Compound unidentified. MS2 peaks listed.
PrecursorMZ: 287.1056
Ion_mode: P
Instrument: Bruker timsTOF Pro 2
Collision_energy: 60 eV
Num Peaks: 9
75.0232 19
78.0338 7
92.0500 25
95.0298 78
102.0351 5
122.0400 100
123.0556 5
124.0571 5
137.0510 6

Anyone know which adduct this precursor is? [M+H]+. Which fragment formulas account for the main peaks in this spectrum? 123.0556 C6H7N2O+, 95.0298 C6H4F+, 75.0232 C6H3+. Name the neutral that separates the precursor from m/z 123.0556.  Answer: C7H5FN4. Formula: C13H11FN6O. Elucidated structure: Fc1cccc(-c2nnn(Cc3noc(C4CC4)n3)n2)c1.
